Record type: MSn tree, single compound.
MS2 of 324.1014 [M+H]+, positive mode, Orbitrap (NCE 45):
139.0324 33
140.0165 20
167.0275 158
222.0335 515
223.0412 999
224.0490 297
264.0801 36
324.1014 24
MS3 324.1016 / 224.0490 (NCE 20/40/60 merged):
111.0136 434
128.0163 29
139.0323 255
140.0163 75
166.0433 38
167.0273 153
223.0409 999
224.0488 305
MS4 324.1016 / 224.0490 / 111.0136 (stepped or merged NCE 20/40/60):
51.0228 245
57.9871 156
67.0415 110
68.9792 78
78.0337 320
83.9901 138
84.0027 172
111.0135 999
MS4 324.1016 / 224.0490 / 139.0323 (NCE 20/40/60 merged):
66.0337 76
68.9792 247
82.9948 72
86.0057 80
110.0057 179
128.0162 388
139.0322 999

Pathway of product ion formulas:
C14H18N3O4S+, minus C5H8O2 gives C9H10N3O2S+
Anyone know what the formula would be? C14H17N3O4S
Output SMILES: CCC(Sc1ccnc2c1c(=O)n(C)c(=O)n2C)C(=O)OC
